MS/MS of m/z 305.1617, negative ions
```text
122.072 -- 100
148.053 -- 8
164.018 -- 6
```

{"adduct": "[M-H]-", "candidate_formulas": "C15H22N4O3 (-0.7 ppm), C14H26O7 (+3.7 ppm), C12H23FN4O4 (-4.4 ppm), C11H26N6S2 (+9.6 ppm); 17 CHNOPSFCl formulas within 10 ppm", "formula": "C15H22N4O3", "precursor_ion": "C15H21N4O3-", "fragments": "148.053 C7H6N3O-; 122.072 C6H8N3-", "smiles": "Cc1cc(NC(=O)N2CC(C)OC3(CCOC3)C2)nnc1C", "instrument": "Bruker timsTOF Pro 2", "collision_energy": "60 eV", "ccs": "181.7"}
